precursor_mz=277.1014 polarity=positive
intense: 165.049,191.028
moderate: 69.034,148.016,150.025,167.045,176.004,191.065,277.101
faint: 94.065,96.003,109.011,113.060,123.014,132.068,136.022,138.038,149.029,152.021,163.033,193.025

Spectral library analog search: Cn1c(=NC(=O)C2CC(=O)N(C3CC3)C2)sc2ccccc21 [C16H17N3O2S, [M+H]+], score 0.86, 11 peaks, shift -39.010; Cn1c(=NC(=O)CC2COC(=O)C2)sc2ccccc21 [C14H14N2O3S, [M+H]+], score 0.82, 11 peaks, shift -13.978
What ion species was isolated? [M+H]+
So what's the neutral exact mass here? 276.0932
Which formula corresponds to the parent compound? C14H16N2O2S
Fragment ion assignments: 191.065 C10H11N2S+; 191.028 C9H7N2OS+; 165.049 C8H9N2S+; 150.025 C7H6N2S+; 69.034 C4H5O+
RDBE: 8
Give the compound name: 2-methyl-N-(3-methyl-2,3-dihydro-1,3-benzothiazol-2-ylidene)oxolane-3-carboxamide
Identify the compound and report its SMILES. CC1OCCC1C(=O)N=c1sc2ccccc2n1C
Instrument: Bruker timsTOF Pro 2
Energy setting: 20/40/60 eV combined
CCS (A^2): 158.3
